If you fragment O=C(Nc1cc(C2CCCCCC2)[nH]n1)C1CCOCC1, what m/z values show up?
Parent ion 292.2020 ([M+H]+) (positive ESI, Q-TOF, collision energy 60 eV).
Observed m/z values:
strong (>30%): 84.0565 [C3H6N3+] 180.1504 [C10H18N3+]
medium (5-30%): 67.0555 [C5H7+] 96.0563 [C4H6N3+] 110.0719 [C5H8N3+] 190.1350 [C11H16N3+]
weak (<5%): 65.0397 [C5H5+] 69.0708 [C5H9+] 79.0547 [C6H7+] 80.0506 [C5H6N+] 94.0409 [C4H4N3+] 107.0612 [C6H7N2+] 110.0356 [C4H4N3O+] 123.0797 148.0880 [C8H10N3+] 206.1300 [C11H16N3O+]
Collision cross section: 180.4
